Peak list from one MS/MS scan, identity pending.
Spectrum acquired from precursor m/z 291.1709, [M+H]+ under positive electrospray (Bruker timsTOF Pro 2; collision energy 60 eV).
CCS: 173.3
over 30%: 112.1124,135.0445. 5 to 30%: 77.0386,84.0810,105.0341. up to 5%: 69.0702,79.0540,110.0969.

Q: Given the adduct [M+H]+, what is the neutral mass? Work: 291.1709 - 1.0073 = 290.1636 Da.
With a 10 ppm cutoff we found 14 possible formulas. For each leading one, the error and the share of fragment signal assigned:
C9H22N8OS -0.4 ppm, 96%
C16H22N2O3 +2.0 ppm, 100%
C14H24F2N2S +2.7 ppm, 78%
C11H23ClN6O +5.0 ppm, 84%
C14H19FN6 -6.5 ppm, 82%
Of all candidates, C16H22N2O3 explains the product ions best (+2.0 ppm, RDBE 7).
Product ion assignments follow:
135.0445 C8H7O2+, loss of C8H16N2O; methylenedioxybenzyl or methoxybenzoyl
112.1124 C7H14N+, loss of C9H9NO3
105.0341 C7H5O+, loss of C9H18N2O2
84.0810 C5H10N+, loss of C11H13NO3; tetrahydropyridinium (piperidine type)
79.0540 C6H7+, loss of C10H16N2O3
77.0386 C6H5+, loss of C10H18N2O3; phenyl
69.0702 C5H9+, loss of C11H14N2O3
Which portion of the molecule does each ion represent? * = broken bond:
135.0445 *Cc1ccc2c(c1)OCO2
112.1124 *C(C)N1CCCCC1
84.0810 *N1CCCCC1
69.0702 *CCCCC*
The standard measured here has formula C16H22N2O3 and structure C(C)(C(=O)NCc1ccc2c(c1)OCO2)N1CCCCC1.
